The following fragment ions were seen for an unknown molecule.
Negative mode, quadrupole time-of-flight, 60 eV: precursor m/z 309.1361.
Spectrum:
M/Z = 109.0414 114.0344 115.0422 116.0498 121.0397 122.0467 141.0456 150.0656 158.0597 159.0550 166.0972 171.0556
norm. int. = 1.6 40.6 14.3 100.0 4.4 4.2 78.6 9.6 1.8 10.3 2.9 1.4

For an [M-H]- ion, the uncharged species has mass 309.1361 + 1.0073 = 310.1434 Da.
Formula: C17H18N4O2, +1.3 ppm, RDBE 11 (one of 33 candidates at 10 ppm).
Fragment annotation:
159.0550 C9H7N2O-, loss of C8H10N2O
150.0656 C7H8N3O-, loss of C10H9NO
141.0456 C9H5N2-, loss of C8H12N2O2
122.0467 C6H6N2O-, loss of C11H11N2O
121.0397 C6H5N2O-, loss of C11H12N2O
116.0498 C8H6N-, loss of C9H11N3O2
115.0422 C8H5N-, loss of C9H12N3O2
114.0344 C8H4N-, loss of C9H13N3O2
Substructures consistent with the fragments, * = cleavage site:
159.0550 *N(*)C(=O)c1cccc2cc[nH]c12
150.0656 *c1noc(C2CCN(*)CC2)n1
116.0498 *c1cccc2cc[nH]c12
115.0422 *c1cccc2cc[nH]c12
Note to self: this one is o1nc(C)nc1C1CCN(C(=O)c2cccc3cc[nH]c23)CC1, C17H18N4O2.
